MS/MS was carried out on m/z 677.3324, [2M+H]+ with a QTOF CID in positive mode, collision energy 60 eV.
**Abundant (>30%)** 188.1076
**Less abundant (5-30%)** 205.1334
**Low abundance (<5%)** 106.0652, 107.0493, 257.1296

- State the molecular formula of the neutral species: C20H22N2O3
- State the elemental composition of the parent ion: C40H45N4O6+
- Connectivity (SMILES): O=C(Cc1ccccc1O)NCc1cccc(NC(=O)C2CCC2)c1
- Title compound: N-(3-{[2-(2-hydroxyphenyl)acetamido]methyl}phenyl)cyclobutanecarboxamide
